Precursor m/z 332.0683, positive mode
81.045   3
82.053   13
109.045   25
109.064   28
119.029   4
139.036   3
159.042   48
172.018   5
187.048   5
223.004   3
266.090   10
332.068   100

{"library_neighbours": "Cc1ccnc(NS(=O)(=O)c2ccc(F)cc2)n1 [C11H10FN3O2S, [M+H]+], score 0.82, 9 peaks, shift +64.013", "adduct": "[M+H]+", "candidate_formulas": "C14H16F2NO2PS (+0.8 ppm), C16H14FN3S2 (-0.9 ppm), C12H11F2N3O6 (-1.7 ppm), C13H12F3N3O2S (+2.4 ppm), C12H14FN3O5S (-8.4 ppm); 86 CHNOPSFCl formulas within 10 ppm", "formula": "C13H12F3N3O2S", "groups": "sulfonamide, benzene ring, pyrimidine, trifluoromethyl", "smiles": "Cc1ccnc(NS(=O)(=O)c2ccc(C(F)(F)F)cc2C)n1", "instrument": "Bruker timsTOF Pro 2", "collision_energy": "20/40/60 eV combined", "ccs": "171.5"}
